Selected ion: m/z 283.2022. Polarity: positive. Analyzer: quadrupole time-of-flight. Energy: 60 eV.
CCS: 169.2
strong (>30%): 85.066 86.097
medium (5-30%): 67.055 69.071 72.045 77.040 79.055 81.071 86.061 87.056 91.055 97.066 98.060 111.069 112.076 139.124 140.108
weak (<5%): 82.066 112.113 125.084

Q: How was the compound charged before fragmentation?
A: [M+H]+
Q: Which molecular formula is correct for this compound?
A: C15H26N2O3
Q: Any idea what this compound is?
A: 3-methyl-4-[2-(oxan-2-yl)acetyl]-3-propylpiperazin-2-one
Q: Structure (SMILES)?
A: C1CNC(=O)C(C)(CCC)N1C(=O)CC1CCCCO1
